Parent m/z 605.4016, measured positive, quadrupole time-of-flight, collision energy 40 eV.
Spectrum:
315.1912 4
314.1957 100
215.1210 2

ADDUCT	[2M+Na]+
FORMULA	C15H25N5O
